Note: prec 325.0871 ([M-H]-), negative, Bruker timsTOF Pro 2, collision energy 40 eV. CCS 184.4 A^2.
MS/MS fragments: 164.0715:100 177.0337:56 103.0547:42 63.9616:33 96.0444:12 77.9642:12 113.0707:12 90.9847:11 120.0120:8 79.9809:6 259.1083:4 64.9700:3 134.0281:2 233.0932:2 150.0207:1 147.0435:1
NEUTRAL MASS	326.0936
PRECURSOR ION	C14H17N2O5S-
FRAGMENTS	177.0337 C5H9N2O3S-, 164.0715 C9H10NO2-, 103.0547 C8H7-
FORMULA	C14H18N2O5S
RDBE	7
GROUPS	carboxylic acid; amide; sulfonamide; benzene ring
NAME	3-[2-(1,1-dioxo-1lambda6,2-thiazolidin-2-yl)acetamido]-3-phenylpropanoic acid
SMILES	O=C(O)CC(NC(=O)CN1CCCS1(=O)=O)c1ccccc1
